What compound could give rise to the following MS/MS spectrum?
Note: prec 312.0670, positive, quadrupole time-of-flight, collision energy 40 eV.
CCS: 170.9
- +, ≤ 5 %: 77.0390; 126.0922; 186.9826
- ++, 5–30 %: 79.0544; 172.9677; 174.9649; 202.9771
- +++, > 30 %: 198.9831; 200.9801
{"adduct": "[M+H]+", "precursor_ion": "C14H16Cl2N3O+", "formula": "C14H15Cl2N3O", "rdbe": "8", "smiles": "OCC1C2CN(Cc3cn4cc(Cl)cc(Cl)c4n3)CC12"}
